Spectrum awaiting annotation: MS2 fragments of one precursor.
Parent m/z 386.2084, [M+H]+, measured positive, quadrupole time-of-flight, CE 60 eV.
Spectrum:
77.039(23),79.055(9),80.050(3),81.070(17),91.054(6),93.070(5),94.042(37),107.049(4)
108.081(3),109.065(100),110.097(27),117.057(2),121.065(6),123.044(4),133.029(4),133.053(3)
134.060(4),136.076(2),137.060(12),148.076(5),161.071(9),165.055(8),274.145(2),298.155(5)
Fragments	165.055 C9H9O3+; 161.071 C9H9N2O+; 137.060 C8H9O2+; 110.097 C7H12N+; 109.065 C7H9O+; 81.070 C6H9+; 79.055 C6H7+; 77.039 C6H5+
Diagnostic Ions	91.054 = benzyl/tropylium; 77.039 = phenyl
Formula	C21H27N3O4
Groups	carboxylic acid; methoxy; tertiary amine; benzene ring; pyrrolidine
Smiles	C1N(C(C(=O)O)c2cccc(OC)c2)CC2CCCC12c1nc(C(C)C)no1
